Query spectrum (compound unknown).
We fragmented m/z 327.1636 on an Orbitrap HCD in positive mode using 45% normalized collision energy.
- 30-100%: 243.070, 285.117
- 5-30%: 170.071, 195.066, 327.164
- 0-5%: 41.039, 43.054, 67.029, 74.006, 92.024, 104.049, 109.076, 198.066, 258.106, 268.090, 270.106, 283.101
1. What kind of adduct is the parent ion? [M+H]+
2. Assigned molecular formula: C18H22N4S
3. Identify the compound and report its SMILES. CCCN(CCC)c1nc(SC)nc(-c2ccccc2)c1C#N
